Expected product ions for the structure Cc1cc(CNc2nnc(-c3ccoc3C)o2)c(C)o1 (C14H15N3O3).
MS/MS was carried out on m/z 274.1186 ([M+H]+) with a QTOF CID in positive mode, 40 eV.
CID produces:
big peaks: 109.0652 [C7H9O+]
mid-size peaks: 96.0443,107.0368 [C6H5NO+],149.0351 [C7H5N2O2+]
small peaks: 81.0699 [C6H9+]
CCS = 164.0
